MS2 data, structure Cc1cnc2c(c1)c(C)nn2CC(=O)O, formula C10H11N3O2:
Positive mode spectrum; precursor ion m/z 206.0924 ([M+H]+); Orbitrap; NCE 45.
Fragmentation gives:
79.0539 0.05
92.0492 0.03
106.0648 0.07
107.0600 0.03
110.0599 0.03
117.0571 0.24
122.0599 0.02
124.0754 0.07
125.0708 0.03
131.0729 0.05
132.0679 0.07
133.0759 0.16
134.0599 0.04
143.0603 0.04 = C9H7N2+
160.0868 1.00 = C9H10N3+
164.0455 0.05
178.0612 0.09 = C8H8N3O2+
188.0818 0.06 = C10H10N3O+
206.0926 0.20 = C10H12N3O2+
